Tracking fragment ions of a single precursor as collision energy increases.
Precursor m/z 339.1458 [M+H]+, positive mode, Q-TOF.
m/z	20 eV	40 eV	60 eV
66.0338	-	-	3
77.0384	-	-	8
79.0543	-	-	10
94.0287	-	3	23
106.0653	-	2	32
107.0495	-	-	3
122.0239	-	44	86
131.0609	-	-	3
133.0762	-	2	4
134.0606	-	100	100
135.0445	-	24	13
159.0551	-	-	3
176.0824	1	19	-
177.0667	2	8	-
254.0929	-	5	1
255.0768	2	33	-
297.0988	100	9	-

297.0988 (C15H13N4O3+) rules the low-energy spectrum, and 134.0606 (C8H8NO+) rules the high-energy one.
{"fragments": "297.0988 C15H13N4O3+; 176.0824 C9H10N3O+; 135.0445 C8H7O2+; 134.0606 C8H8NO+; 122.0239 C6H4NO2+; 106.0653 C7H8N+; 94.0287 C5H4NO+", "formula": "C18H18N4O3", "smiles": "Cc1cc(-c2nnco2)ccc1NC(=O)c1ccc(OC(C)C)nc1"}
